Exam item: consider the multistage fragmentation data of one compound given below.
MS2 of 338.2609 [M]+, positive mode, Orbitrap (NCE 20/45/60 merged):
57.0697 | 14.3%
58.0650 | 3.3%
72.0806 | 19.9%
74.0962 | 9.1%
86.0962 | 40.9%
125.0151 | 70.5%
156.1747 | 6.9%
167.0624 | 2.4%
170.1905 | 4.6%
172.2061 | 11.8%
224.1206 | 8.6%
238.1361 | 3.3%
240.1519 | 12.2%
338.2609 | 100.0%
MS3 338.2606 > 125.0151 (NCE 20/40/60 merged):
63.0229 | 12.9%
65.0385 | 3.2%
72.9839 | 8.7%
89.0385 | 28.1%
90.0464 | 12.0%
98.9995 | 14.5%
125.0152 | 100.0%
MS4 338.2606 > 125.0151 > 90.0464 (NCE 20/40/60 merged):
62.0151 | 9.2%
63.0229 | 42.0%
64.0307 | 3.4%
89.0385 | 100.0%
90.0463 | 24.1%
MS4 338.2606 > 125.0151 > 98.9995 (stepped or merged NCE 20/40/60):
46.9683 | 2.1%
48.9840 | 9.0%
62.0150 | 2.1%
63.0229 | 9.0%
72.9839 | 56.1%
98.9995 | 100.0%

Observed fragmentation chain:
C21H37ClN+ -(C14H31N)-> C7H6Cl+ -(Cl)-> C7H6+
C21H37ClN+ -(C14H31N)-> C7H6Cl+ -(C2H2)-> C5H4Cl+
{"formula": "C21H37ClN+", "class": "Phenylbutylamines", "name": "Clofilium", "smiles": "CCCCCCC[N+](CC)(CC)CCCCc1ccc(Cl)cc1"}
